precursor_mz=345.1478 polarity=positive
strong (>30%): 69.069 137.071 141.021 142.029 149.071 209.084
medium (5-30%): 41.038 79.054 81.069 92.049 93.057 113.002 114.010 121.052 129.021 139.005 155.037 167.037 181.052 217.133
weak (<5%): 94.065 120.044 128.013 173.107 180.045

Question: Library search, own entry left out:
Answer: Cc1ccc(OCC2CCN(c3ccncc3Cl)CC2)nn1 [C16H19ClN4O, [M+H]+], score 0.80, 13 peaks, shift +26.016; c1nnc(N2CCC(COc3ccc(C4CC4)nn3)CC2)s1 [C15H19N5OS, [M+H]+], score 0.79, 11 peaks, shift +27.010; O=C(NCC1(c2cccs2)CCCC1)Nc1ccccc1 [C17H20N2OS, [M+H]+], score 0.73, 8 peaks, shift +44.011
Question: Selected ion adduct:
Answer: [M+H]+
Question: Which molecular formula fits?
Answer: C18H21ClN4O
Question: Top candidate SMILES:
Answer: O=c1ccc(C2CC2)nn1CC1CCN(c2ccncc2Cl)CC1
Question: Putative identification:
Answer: 2-{[1-(3-chloropyridin-4-yl)piperidin-4-yl]methyl}-6-cyclopropyl-2,3-dihydropyridazin-3-one
Question: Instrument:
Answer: Orbitrap ID-X
Question: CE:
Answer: NCE 60
